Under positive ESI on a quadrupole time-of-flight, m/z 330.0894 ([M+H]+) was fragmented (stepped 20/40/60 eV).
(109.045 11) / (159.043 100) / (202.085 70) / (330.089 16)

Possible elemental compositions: C16H18ClF2NS (+1.4 ppm), C14H14F3N3OS (+3.5 ppm), C15H15F3NO2P (+8.7 ppm); 73 CHNOPSFCl formulas within 10 ppm. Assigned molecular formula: C14H14F3N3OS. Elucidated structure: CN(CC(=O)Nc1nccs1)Cc1ccc(C(F)(F)F)cc1.
